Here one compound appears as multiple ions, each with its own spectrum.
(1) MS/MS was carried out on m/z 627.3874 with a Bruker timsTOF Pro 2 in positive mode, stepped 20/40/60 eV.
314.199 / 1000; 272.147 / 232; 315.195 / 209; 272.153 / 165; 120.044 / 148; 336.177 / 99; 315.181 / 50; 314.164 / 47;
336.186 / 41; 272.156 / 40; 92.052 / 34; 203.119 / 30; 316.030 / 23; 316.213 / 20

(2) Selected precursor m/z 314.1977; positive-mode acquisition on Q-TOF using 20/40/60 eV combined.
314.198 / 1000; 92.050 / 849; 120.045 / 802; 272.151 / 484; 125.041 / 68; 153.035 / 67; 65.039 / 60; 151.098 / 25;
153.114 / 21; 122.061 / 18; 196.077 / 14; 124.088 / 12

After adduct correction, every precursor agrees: 313.1901 from 627.3874 as [2M+H]+, 313.1904 from 314.1977 as [M+H]+.
Q: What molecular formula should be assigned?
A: C17H23N5O
Q: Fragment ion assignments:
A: from the [M+H]+ precursor, 272.151 C14H18N5O+, 120.045 C7H6NO+, 92.050 C6H6N+, 65.039 C5H5+
Q: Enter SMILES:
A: n1cccc(C(=O)N2CCCC(c3nncn3C(C)C)C2)c1C
